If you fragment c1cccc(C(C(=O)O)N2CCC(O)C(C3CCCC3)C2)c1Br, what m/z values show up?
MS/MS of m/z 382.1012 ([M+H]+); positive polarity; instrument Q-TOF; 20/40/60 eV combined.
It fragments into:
mzs = [77.0386,78.0464,79.0540,81.0703,82.0650,84.0810,122.0974,134.0371,150.1278,151.1370,152.1444,168.9651,364.0902,382.1014];
intensities = [3,9,4,10,6,4,12,100,4,9,31,5,23,75];
